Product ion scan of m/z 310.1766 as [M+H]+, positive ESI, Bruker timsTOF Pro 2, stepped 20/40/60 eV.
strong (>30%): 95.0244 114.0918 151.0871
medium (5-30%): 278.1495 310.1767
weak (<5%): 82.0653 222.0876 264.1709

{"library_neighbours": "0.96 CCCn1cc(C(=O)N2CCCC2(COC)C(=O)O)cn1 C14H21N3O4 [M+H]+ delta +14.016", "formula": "C15H23N3O4", "fragments": "278.1495 C14H20N3O3+, 264.1709 C14H22N3O2+, 151.0871 C8H11N2O+, 114.0918 C6H12NO+, 95.0244 C4H3N2O+", "groups": "carboxylic acid, amide, methoxy, pyrrolidine, pyrazole", "smiles": "COCC1(C(=O)O)CCCN1C(=O)c1cnn(CC(C)C)c1", "name": "2-(methoxymethyl)-1-[1-(2-methylpropyl)-1H-pyrazole-4-carbonyl]pyrrolidine-2-carboxylic acid"}
